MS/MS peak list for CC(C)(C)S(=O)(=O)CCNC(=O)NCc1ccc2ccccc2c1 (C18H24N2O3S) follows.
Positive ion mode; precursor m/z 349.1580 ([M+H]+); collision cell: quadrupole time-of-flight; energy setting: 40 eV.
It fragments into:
big peaks (over 30%): 92.0165 110.0273 141.0702
mid-size peaks (5 to 30%): 112.0230
small peaks (up to 5%): 115.0542 166.0904
CCS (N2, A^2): 180.6
